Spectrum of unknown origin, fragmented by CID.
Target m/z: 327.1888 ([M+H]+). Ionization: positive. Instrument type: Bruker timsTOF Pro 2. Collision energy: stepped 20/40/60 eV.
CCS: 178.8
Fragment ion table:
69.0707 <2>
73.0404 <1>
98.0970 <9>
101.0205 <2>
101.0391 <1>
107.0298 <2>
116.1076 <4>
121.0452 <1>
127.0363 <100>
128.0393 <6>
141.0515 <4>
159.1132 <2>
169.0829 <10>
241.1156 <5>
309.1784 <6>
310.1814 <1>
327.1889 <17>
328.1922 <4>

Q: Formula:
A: C17H24F2N2O2
Q: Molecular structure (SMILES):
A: C1C(C(C)(C)O)CN1C(=O)NC(c1ccc(F)cc1F)C(C)C
Q: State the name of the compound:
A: N-[1-(2,4-difluorophenyl)-2-methylpropyl]-3-(2-hydroxypropan-2-yl)azetidine-1-carboxamide
